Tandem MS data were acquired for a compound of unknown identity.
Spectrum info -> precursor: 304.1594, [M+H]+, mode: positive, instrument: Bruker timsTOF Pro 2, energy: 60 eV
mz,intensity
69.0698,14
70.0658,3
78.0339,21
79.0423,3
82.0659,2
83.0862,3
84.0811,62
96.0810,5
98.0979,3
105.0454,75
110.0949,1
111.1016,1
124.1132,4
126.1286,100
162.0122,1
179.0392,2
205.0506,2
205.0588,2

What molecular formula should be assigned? C15H21N5S. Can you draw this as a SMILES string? CC1CCN(CCSc2n[nH]c(-c3ccccn3)n2)CC1.
